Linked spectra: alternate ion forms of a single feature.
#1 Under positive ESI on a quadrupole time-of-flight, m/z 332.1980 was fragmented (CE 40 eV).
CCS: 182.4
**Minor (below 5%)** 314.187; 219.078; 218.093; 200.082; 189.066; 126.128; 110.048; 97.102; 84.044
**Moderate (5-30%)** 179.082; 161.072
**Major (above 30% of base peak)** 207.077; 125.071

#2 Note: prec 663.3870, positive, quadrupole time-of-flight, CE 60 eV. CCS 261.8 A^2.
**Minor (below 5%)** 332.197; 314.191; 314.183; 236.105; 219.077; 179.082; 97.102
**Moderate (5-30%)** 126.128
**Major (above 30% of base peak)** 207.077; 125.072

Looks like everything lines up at 331.1907 from 332.1980 as [M+H]+, 331.1899 from 663.3870 as [2M+H]+ neutral.
Question: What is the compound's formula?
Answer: C18H25N3O3
Question: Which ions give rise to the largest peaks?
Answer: from the [M+H]+ precursor, 207.077 C10H11N2O3+, 179.082 C9H11N2O2+, 161.072 C9H9N2O+, 125.071 C6H9N2O+, 97.102 C7H13+
Question: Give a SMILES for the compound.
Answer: COc1ccncc1NC(=O)C1CC(=O)N(C2CCC(C)CC2)C1
